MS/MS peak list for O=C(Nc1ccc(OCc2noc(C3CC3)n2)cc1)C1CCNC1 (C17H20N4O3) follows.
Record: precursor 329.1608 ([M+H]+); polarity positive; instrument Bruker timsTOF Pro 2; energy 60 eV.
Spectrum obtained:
strong (>30%): 69.034 70.065 98.060 123.056 187.087
medium (5-30%): 68.049 80.050 93.057 94.065 108.045 109.052 120.081 121.053 122.060 147.056 177.080
